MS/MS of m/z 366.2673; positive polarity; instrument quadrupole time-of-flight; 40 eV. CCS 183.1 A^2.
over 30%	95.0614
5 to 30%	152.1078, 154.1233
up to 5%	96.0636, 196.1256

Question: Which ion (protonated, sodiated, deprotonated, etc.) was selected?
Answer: [M+H]+
Question: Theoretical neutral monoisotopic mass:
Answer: 365.2591
Question: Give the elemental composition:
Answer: C19H32FN5O
Question: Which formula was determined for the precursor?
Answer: C19H33FN5O+
Question: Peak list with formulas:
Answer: 196.1256 C10H15FN3+; 154.1233 C9H16NO+; 152.1078 C9H14NO+
Question: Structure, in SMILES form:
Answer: FC1CC(CNC2CCN(C3CCOC3)CC2)N(Cc2cnn(C)c2)C1
